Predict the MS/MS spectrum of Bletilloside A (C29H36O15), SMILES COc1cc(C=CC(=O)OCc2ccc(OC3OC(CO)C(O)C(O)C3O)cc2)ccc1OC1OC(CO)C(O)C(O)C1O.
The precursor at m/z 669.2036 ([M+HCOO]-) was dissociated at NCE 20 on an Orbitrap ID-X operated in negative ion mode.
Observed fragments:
minor (≤ 5 %):
299.091 [C17H15O5-]
moderate (5–30 %):
355.102 [C16H19O9-]
major (> 30 %):
461.145 [C23H25O10-]; 193.050 [C10H9O4-]
